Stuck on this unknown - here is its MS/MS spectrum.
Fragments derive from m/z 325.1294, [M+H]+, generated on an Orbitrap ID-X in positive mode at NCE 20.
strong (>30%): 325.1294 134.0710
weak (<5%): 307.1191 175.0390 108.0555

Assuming [M+H]+, what neutral mass results? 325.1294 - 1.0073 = 324.1221 Da.
Mass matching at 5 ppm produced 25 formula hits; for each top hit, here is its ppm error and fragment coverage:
C17H16N4O3 -0.4 ppm, 100%
C10H16N10OS -2.5 ppm, 100%
C14H17FN4O4 -3.9 ppm, 100%
Equal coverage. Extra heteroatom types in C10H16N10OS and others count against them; C17H16N4O3 stands (-0.4 ppm, RDBE 12).
Assign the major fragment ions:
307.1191 C17H15N4O2+, loss of water (H2O)
175.0390 C10H7O3+, loss of C7H10N4
134.0710 C7H8N3+, loss of C10H9NO3
Fragments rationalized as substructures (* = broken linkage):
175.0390 *C(=O)c1cc2cccc(OC)c2o1
134.0710 *C1CN(c2cnccn2)C1
These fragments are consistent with 7-methoxy-N-[1-(pyrazin-2-yl)azetidin-3-yl]-1-benzofuran-2-carboxamide, C17H16N4O3 (COc1cccc2cc(C(=O)NC3CN(c4cnccn4)C3)oc12).
